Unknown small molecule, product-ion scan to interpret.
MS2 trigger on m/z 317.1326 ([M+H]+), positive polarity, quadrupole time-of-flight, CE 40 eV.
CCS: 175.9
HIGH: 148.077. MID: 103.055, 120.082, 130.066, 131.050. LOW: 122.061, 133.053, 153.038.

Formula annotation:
C17H20N2O2S
Q: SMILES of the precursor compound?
O=C(CCCc1cccs1)NC1CCCc2[nH]c(=O)ccc21
Chemical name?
N-(2-oxo-1,2,5,6,7,8-hexahydroquinolin-5-yl)-4-(thiophen-2-yl)butanamide
